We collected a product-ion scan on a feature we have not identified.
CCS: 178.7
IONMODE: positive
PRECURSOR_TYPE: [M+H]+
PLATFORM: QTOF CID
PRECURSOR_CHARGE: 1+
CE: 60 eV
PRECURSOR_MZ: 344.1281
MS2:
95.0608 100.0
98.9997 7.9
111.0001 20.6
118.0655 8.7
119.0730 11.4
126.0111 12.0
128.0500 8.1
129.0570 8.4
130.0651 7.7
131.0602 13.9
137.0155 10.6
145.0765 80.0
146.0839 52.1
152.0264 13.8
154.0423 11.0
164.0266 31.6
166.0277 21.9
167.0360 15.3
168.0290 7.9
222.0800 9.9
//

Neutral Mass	343.1200
Precursor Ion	C17H19ClN5O+
Fragments	222.0800 C11H13ClN3+; 111.0001 C6H4Cl+; 95.0608 C5H7N2+
Formula	C17H18ClN5O
Rdbe	11
Groups	amide; benzene ring; pyrazole; aryl chloride
Smiles	Cc1nn(-c2ccc(Cl)cc2)c(NC(=O)Cc2cnn(C)c2)c1C
Name	N-[1-(4-chlorophenyl)-3,4-dimethyl-1H-pyrazol-5-yl]-2-(1-methyl-1H-pyrazol-4-yl)acetamide
